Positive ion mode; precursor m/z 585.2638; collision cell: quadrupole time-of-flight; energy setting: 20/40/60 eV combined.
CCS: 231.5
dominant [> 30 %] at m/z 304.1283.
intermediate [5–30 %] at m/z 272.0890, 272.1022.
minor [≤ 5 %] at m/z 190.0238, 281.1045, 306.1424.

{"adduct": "[2M+Na]+", "neutral_mass": "281.1376", "formula": "C13H19N3O4", "smiles": "COC1(C(=O)Nc2ccn(CC(=O)O)n2)CCCCC1", "name": "2-[3-(1-methoxycyclohexaneamido)-1H-pyrazol-1-yl]acetic acid"}
